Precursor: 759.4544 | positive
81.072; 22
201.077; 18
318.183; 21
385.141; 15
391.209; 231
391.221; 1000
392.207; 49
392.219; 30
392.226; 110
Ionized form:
[2M+Na]+
Formula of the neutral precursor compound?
C20H28N6O
Structural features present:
amide, secondary amine, pyridine, pyrrolidine, pyrimidine
Identify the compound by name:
4,5-dimethyl-6-[(3R)-3-{[2-methyl-1-(pyridin-2-yl)propyl]amino}pyrrolidin-1-yl]pyrimidine-2-carboxamide
Which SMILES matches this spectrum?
n1c(C(N)=O)nc(N2CCC(NC(c3ccccn3)C(C)C)C2)c(C)c1C
Instrument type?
Bruker timsTOF Pro 2
Which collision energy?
60 eV
Collision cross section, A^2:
274.6
